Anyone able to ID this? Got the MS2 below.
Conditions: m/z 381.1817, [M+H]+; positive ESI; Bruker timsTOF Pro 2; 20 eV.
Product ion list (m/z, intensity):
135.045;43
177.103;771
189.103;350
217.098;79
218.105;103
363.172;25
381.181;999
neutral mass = 380.1736
formula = C22H24N2O4
groups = amide; lactam; benzene ring
smiles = CC1(C)Cc2cccc(OCC(=O)Nc3ccc(N4CCCC4=O)cc3)c2O1
name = 2-[(2,2-dimethyl-2,3-dihydro-1-benzofuran-7-yl)oxy]-N-[4-(2-oxopyrrolidin-1-yl)phenyl]acetamide
